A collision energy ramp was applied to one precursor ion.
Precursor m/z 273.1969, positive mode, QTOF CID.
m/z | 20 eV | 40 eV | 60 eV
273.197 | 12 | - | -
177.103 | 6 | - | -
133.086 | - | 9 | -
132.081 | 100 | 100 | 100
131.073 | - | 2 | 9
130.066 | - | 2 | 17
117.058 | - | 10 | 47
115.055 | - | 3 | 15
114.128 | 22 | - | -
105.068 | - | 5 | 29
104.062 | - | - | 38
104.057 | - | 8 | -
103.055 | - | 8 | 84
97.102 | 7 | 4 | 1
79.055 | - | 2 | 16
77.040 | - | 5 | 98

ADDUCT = [M+H-CH3OH]+
FRAGMENTS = 132.081 C9H10N+, 130.066 C9H8N+, 117.058 C8H7N+, 115.055 C9H7+, 114.128 C7H16N+, 104.062 C8H8+, 103.055 C8H7+, 79.055 C6H7+
FORMULA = C18H28N2O2
SMILES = COC(C)c1cccc(NCC(=O)NC2CCCCC2C)c1
NAME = 2-{[3-(1-methoxyethyl)phenyl]amino}-N-(2-methylcyclohexyl)acetamide
